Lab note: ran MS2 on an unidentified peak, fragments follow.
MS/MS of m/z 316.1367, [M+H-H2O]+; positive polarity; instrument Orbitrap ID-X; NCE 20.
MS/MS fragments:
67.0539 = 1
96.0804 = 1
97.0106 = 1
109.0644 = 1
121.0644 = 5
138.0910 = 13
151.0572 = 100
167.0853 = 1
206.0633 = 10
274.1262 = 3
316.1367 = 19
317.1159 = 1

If [M+H-H2O]+ is correct, the neutral compound is 316.1367 + 17.0033 = 333.1400 Da.
Filtering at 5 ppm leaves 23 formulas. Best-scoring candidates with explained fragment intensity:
C18H23NO3S +0.4 ppm, 99%
C10H19N7O6 +0.9 ppm, 98%
C8H21F2N7O3S +1.6 ppm, 96%
C15H24FNO4S -3.1 ppm, 99%
C12H24N5O2PS +3.5 ppm, 99%
Parsimony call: C18H23NO3S (+0.4 ppm, RDBE 8) beats C15H24FNO4S, which covers the fragments equally but needs more heteroatom kinds.
Product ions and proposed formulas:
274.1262 C16H20NOS+, loss of C2H2O
206.0633 C11H12NOS+, loss of C7H10O
151.0572 C9H11S+, loss of C9H11NO2
138.0910 C8H12NO+, loss of C10H10OS
121.0644 C8H9O+, loss of C10H13NOS
Rough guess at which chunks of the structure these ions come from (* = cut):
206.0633 *CNC(=O)C1(c2cccs2)CCCC1
151.0572 *C1(c2cccs2)CCCC1
138.0910 *NCC(*)c1cc(C)oc1C
121.0644 *CC(*)c1cc(C)oc1C
Taken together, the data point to N-(2-(2,5-dimethylfuran-3-yl)-2-hydroxyethyl)-1-(thiophen-2-yl)cyclopentane-1-carboxamide (C18H23NO3S; Cc1cc(C(O)CNC(=O)C2(c3cccs3)CCCC2)c(C)o1).
